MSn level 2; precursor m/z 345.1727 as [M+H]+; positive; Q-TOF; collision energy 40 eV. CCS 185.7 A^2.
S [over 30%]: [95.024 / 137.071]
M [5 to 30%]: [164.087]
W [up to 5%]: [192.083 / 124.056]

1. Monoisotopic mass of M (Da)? 344.1649
2. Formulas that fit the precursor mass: C18H21FN4O2 (+1.7 ppm), C15H22F2N4O3 (-1.7 ppm), C13H30ClN2O4P (+6.5 ppm); 54 CHNOPSFCl formulas within 10 ppm
3. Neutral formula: C18H21FN4O2
4. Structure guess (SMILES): CC(C)n1cc(C(=O)NC2CCCN(c3ccccc3F)C2=O)cn1
